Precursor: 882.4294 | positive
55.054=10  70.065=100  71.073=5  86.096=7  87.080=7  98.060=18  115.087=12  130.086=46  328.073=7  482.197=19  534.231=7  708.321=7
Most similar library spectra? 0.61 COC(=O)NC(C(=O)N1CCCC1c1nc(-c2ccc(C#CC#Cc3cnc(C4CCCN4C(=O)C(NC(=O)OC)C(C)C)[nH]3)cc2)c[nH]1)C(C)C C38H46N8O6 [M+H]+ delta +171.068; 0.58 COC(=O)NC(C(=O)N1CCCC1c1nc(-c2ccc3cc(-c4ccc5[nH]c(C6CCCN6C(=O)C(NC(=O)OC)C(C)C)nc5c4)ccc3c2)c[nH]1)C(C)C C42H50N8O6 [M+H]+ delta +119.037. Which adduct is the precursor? [M+H]+. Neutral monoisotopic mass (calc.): 881.4224. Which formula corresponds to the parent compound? C49H55N9O7. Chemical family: Carboxylic acids and derivatives / Amino acids, peptides, and analogues. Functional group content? amide, methoxy, carbamate, benzene ring, indole, pyrrolidine, imidazole. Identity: Elbasvir. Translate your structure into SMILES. COC(=O)NC(C(=O)N1CCCC1c1ncc(-c2ccc3c(c2)OC(c2ccccc2)n2c-3cc3cc(-c4cnc(C5CCCN5C(=O)C(NC(=O)OC)C(C)C)[nH]4)ccc32)[nH]1)C(C)C. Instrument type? Orbitrap ID-X, MSn scans merged into one pseudo-MS2. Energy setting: merged NCE 20/40/45/60.
